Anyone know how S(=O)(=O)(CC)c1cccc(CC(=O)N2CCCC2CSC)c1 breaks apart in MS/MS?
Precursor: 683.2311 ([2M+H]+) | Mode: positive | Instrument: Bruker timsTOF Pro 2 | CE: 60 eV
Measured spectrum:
Mass: 294.1163 84.0811 240.0694 132.0844 183.0476 226.0958 342.1188
abundance: 100 45 13 10 9 8 4
